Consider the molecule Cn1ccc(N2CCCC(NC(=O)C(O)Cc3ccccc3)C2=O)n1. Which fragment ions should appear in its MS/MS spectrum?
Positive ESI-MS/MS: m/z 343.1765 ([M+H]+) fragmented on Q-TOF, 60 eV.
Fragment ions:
# m/z	int	annotation
70.066	5.6	C4H8N+
77.040	4.1	C6H5+
98.072	14.5	C4H8N3+
103.055	13.9	C8H7+
108.056	29.6	C5H6N3+
110.072	3.2	C5H8N3+
134.072	2.3	C7H8N3+
135.079	3.5	C9H11O+
148.088	7.9	C8H10N3+
150.103	100.0	C8H12N3+
177.114	15.2	C9H13N4+
